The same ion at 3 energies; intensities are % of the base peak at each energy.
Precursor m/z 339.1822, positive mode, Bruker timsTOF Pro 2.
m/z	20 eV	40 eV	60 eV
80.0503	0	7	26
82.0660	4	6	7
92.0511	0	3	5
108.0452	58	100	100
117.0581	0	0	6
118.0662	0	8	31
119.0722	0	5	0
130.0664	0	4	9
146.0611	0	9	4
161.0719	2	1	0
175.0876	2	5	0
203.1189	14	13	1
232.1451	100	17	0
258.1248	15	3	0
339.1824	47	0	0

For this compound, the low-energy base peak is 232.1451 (C13H18N3O+) and the high-energy base peak is 108.0452 (C6H6NO+).
- State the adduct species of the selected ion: [M+H]+
- Key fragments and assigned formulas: 258.1248 C14H16N3O2+; 232.1451 C13H18N3O+; 203.1189 C12H15N2O+; 118.0662 C8H8N+; 108.0452 C6H6NO+; 80.0503 C5H6N+
- Provide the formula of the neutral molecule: C19H22N4O2
- Any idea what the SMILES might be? Cc1cc[nH]c1C(=O)NCC1CC(=O)N(C2CC2)C1c1cccnc1
